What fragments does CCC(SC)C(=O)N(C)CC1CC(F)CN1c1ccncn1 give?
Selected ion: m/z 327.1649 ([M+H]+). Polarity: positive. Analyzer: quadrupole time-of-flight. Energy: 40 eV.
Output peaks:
strong (>30%): 180.094 [C9H11FN3+] 160.088 89.043 [C4H9S+] 96.081 [C6H10N+]
medium (5-30%): 211.136 [C10H16FN4+] 191.130 82.066 [C5H8N+] 133.077 108.056 [C5H6N3+]
weak (<5%): 167.085 94.066 [C6H8N+] 134.072 80.050 166.078 [C8H9FN3+] 132.056 146.072
CCS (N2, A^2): 170.9
